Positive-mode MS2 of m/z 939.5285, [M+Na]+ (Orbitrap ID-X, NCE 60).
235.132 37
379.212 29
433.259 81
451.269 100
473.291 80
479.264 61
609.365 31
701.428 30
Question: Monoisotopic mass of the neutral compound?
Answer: 916.5396
Question: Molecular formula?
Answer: C47H80O17
Question: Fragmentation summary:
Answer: 473.291 C28H41O6+, 451.269 C25H39O7+, 433.259 C25H37O6+
Question: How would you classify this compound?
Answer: Organic oxygen compounds / Organooxygen compounds
Question: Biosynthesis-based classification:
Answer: Polyketides / Polyethers
Question: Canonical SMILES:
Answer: CC1C(O)CC2(CCC(C)(C3CCC(C)(C4OC(C5OC(C)(O)C(C)CC5C)CC4OC4CC(OC)C(OC)C(C)O4)O3)O2)OC1C(C)C1OC(O)(CC(=O)O)C(C)C(OC)C1OC
Question: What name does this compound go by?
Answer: Maduramicin
Question: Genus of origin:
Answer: Actinomadura
